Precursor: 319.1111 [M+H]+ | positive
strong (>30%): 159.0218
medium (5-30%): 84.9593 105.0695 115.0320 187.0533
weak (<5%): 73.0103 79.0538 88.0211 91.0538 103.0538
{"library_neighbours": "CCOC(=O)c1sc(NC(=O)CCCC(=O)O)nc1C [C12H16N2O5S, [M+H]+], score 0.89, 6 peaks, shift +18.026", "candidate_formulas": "C16H18N2O3S (0.0 ppm), C17H11FN6 (+2.8 ppm), C9H21ClFN4O3P (+4.5 ppm); 33 CHNOPSFCl formulas within 5 ppm", "formula": "C16H18N2O3S", "groups": "ester; amide; benzene ring; thiazole", "smiles": "n1c(NC(=O)CCc2ccccc2)sc(C(=O)OCC)c1C", "instrument": "Orbitrap ID-X", "collision_energy": "NCE 60"}
